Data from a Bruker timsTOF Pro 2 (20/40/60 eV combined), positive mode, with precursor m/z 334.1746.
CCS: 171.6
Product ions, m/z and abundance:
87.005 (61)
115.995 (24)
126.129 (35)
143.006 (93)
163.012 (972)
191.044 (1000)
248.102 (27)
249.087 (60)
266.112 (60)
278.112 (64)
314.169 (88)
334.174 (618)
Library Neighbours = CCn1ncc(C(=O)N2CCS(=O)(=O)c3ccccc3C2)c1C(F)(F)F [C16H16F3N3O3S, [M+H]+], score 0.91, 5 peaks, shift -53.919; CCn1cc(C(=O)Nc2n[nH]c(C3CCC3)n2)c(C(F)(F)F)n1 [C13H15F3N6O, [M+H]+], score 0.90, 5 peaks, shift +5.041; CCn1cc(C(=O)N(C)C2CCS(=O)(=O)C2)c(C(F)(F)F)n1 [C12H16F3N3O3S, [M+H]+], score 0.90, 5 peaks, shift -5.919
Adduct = [M+H]+
Candidate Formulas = C8H22F3N9S (+0.7 ppm), C12H24ClN7O2 (-2.0 ppm), C15H22F3N3O2 (+2.7 ppm), C9H24FN5O7 (+4.0 ppm); 33 CHNOPSFCl formulas within 10 ppm
Formula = C15H22F3N3O2
Fragments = 314.169 C15H22F2N3O2+, 278.112 C11H15F3N3O2+, 266.112 C10H15F3N3O2+, 191.044 C7H6F3N2O+, 163.012 C5H2F3N2O+
Smiles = CCn1cc(C(=O)N2CCCOC(C(C)C)C2)c(C(F)(F)F)n1
